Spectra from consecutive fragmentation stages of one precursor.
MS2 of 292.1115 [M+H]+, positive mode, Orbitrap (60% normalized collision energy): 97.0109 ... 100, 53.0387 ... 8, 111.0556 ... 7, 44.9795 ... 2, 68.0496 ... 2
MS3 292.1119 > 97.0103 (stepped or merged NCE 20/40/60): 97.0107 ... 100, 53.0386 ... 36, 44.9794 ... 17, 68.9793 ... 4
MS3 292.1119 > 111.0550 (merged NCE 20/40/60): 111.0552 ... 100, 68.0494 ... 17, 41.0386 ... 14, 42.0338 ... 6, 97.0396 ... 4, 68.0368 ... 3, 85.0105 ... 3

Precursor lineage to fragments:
C14H18N3O2S+ -(C9H13N3O2)-> C5H5S+
C14H18N3O2S+ -(C9H11NOS)-> C5H7N2O+
FORMULA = C14H17N3O2S
SMILES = COc1nccc(C(=O)N(Cc2cccs2)C(C)C)n1
